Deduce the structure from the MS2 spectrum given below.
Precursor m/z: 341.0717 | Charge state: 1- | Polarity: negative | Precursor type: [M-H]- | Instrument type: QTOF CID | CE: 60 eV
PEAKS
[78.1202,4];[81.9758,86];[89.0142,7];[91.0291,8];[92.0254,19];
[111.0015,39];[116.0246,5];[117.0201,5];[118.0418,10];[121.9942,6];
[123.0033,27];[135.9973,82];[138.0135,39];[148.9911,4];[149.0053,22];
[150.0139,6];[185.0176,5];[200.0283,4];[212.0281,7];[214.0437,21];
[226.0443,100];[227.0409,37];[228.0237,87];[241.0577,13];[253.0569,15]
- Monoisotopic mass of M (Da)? 342.0787
- What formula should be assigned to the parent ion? C16H13N4O3S-
- Which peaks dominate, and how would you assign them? 253.0569 C13H9N4S-, 241.0577 C12H9N4S-, 227.0409 C11H7N4S-, 226.0443 C12H8N3S-, 214.0437 C11H8N3S-, 212.0281 C11H6N3S-, 138.0135 C5H4N3S-, 135.9973 C5H2N3S-
- Formula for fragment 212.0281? C11H6N3S-
- The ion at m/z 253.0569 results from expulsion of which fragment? C3H4O3
- Which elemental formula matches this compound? C16H14N4O3S
- Number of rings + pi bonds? 12
- Functional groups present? carboxylic acid; aniline nitrogen; benzene ring; morpholine; pyrimidine
- Which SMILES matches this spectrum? O=C(O)C1CN(c2ncnc3c(-c4ccccc4)nsc23)CCO1
- Proposed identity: 4-{3-phenyl-[1,2]thiazolo[4,5-d]pyrimidin-7-yl}morpholine-2-carboxylic acid
